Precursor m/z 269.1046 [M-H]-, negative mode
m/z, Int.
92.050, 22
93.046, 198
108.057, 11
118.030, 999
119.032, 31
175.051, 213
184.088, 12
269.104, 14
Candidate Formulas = C6H16ClFN8O (-0.3 ppm), C14H14N4O2 (+0.7 ppm), C11H15FN4O3 (-3.5 ppm), C8H16F2N4O4 (-7.7 ppm), C7H19N4O5P (+9.5 ppm); 23 CHNOPSFCl formulas within 10 ppm
Formula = C14H14N4O2
Precursor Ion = C14H13N4O2-
Smiles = CNC(=O)c1cccc(NC(=O)c2ccnc(C)n2)c1
Instrument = Bruker timsTOF Pro 2
Collision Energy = 40 eV
Ccs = 169.4
